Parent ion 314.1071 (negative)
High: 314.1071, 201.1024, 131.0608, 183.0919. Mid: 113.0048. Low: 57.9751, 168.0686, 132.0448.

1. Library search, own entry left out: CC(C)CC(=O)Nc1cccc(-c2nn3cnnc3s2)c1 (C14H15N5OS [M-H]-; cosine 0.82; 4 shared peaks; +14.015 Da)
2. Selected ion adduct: [M-H]-
3. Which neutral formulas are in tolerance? C11H22FNO6S (-2.6 ppm), C15H17N5OS (-3.2 ppm), C15H14FN5O2 (+3.9 ppm), C11H19F2NO7 (+4.5 ppm), C10H20F2N3O4P (-5.0 ppm); 21 CHNOPSFCl formulas within 5 ppm
4. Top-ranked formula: C15H17N5OS
5. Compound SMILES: Cc1cc(-c2nn3c(C)nnc3s2)ccc1NC(=O)C(C)C
6. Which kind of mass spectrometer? Orbitrap ID-X
7. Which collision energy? NCE 20/45/60 merged
